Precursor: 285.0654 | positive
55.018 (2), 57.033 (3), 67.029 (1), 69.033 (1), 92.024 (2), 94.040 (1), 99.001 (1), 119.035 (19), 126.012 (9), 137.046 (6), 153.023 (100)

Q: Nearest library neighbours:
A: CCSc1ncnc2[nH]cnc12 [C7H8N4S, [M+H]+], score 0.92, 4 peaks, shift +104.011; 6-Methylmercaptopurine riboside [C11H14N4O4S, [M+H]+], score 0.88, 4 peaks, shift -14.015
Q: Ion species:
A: [M+H]+
Q: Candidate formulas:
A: C10H18ClO5P (+0.3 ppm), C10H12N4O4S (+0.7 ppm), C8H14F2N4OS2 (+1.5 ppm), C8H14FN2O6P (+2.7 ppm); 23 CHNOPSFCl formulas within 5 ppm
Q: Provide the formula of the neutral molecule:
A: C10H12N4O4S
Q: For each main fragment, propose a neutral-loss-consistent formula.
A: 153.023 C5H5N4S+
Q: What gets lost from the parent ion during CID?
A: C5H8O4 (an anhydropentose) to 153.023
Q: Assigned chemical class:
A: Purine nucleosides
Q: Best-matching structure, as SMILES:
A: OCC1OC(n2cnc3c(=S)nc[nH]c32)C(O)C1O
Q: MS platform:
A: Orbitrap ID-X
Q: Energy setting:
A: NCE 60%
